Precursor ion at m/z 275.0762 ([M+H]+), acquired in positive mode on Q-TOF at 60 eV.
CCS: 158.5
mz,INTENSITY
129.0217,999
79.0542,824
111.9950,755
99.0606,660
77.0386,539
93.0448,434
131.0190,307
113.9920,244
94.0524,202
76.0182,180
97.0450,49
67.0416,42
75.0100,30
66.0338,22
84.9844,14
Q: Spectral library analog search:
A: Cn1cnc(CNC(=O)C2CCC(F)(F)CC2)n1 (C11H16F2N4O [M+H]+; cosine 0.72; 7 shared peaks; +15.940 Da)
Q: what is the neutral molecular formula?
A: C12H13ClF2N2O
Q: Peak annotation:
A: 129.0217 C5H6ClN2+; 111.9950 C5H3ClN+; 79.0542 C6H7+
Q: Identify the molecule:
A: N-(3-chloropyridin-2-yl)-4,4-difluorocyclohexane-1-carboxamide
Q: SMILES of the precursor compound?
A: O=C(Nc1ncccc1Cl)C1CCC(F)(F)CC1
